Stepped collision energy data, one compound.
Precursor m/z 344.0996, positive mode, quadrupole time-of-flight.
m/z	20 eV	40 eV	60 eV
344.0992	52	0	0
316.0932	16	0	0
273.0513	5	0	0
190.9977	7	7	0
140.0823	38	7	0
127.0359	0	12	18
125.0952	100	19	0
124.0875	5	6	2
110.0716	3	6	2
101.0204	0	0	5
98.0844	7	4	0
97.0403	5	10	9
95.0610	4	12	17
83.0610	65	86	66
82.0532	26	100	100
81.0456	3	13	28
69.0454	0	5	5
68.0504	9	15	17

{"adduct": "[M+H]+", "formula": "C13H15F2N5O2S", "smiles": "Cc1cc(F)c(S(=O)(=O)NC2CNCC2n2ccnn2)cc1F"}
